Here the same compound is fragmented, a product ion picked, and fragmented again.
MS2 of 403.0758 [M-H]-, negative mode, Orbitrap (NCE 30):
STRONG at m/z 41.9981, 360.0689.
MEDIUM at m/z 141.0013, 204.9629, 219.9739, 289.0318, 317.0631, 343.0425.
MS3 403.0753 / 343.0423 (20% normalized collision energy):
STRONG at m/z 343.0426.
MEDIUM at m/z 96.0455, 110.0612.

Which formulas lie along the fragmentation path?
C14H19N4O6S2-, minus CH4N2O gives C13H15N2O5S2-
- From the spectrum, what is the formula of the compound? C14H20N4O6S2
- Structural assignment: COC(=O)c1csc(S(=O)(=O)N2CCN(C(C)C(=O)NC(N)=O)CC2)c1
